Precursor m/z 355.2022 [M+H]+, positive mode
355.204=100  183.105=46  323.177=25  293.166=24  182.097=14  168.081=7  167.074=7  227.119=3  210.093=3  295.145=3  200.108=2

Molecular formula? C21H26N2O3
Write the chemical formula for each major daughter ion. 323.177 C20H23N2O2+, 293.166 C19H21N2O+, 183.105 C13H13N+, 182.097 C13H12N+, 168.081 C12H10N+
Annotated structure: COC1(CNC(=O)c2cc(C3CC3)nc3ccc(C)cc23)CCOCC1
Which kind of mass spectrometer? Bruker timsTOF Pro 2
Energy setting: 20/40/60 eV combined
Collision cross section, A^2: 192.2
